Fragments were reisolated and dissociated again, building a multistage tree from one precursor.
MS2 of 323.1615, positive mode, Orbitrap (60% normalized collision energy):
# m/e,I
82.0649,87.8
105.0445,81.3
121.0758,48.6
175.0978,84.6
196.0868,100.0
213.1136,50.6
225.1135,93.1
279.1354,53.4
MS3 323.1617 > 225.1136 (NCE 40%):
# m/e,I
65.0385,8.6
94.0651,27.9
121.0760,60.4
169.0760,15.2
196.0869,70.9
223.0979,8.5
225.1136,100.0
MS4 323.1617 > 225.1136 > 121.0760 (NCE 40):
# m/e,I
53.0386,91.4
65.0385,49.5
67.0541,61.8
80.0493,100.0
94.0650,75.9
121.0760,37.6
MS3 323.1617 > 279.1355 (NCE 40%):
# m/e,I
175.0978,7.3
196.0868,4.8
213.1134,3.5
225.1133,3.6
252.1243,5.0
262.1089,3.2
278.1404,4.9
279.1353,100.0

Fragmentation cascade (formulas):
C17H19N6O+ -(C2H4O)-> C15H15N6+
ADDUCT: [M+H]+
FORMULA: C17H18N6O
SMILES: OCCn1cc(Nc2nc(-c3cccnc3)nc3c2CCC3)cn1
